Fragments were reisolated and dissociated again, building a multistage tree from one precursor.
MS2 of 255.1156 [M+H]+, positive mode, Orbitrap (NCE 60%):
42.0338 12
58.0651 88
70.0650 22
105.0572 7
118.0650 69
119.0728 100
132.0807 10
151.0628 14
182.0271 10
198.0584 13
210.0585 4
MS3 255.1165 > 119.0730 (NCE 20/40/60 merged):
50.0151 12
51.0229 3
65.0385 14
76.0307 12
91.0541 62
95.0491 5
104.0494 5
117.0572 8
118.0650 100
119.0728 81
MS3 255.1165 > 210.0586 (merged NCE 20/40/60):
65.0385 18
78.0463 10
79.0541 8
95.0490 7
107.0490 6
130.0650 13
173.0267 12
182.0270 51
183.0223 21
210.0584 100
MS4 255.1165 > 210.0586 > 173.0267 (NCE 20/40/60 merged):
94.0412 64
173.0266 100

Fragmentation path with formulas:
C12H19N2O2S+ -(C4H10NO2S)-> C8H9N+
C12H19N2O2S+ -(C2H7N)-> C10H12NO2S+
FORMULA: C12H18N2O2S
SMILES: CN1CCN(c2ccc(S(C)(=O)=O)cc2)CC1
